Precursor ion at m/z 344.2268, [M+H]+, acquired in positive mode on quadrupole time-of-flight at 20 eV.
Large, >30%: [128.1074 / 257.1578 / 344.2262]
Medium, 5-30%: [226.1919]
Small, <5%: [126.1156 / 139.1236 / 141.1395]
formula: C16H27F2N5O
neutral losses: C4H9NO (morpholine) to 257.1578
rdbe: 5
smiles: CC(CN1CCOCC1)N1CCN(Cc2nccn2C(F)F)CC1
